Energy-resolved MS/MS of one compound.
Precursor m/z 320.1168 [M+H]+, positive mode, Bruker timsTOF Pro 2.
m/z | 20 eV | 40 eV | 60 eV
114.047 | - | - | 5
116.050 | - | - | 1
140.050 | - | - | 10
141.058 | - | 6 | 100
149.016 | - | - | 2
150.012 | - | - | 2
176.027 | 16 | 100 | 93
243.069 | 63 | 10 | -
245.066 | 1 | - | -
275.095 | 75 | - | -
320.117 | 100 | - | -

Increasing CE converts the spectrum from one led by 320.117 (C16H19ClN3O2+) to one led by 141.058 (C10H7N+).
Question: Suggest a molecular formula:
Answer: C16H18ClN3O2
Question: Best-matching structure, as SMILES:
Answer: c12cccnc1c(CN1CC(OC)CC1C(N)=O)cc(Cl)c2
